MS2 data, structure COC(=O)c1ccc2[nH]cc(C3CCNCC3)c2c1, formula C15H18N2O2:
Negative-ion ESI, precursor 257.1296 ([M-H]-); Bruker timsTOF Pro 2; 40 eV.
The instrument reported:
141.057; 7 / 142.066; 14 / 154.066; 4 / 168.082; 3 / 169.077; 4 / 198.116; 100 / 200.072; 8 / 213.079; 2 / 257.129; 25
Collision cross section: 165.4
